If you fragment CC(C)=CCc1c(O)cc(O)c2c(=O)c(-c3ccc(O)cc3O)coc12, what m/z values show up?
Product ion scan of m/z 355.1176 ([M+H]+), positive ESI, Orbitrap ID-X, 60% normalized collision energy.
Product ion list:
299.055 | 100.0% "C16H11O6+"
55.018 | 72.9%
229.050 | 72.8% "C13H9O4+"
165.018 | 67.1%
227.034 | 58.3% "C13H7O4+"
161.023 | 50.7% "C9H5O3+"
135.044 | 31.3% "C8H7O2+"
201.055 | 30.7% "C12H9O3+"
121.028 | 15.8%
173.060 | 15.0%
123.008 | 13.1%
79.018 | 10.5% "C5H3O+"
253.049 | 8.8% "C15H9O4+"
68.997 | 7.9%
197.060 | 7.0% "C13H9O2+"
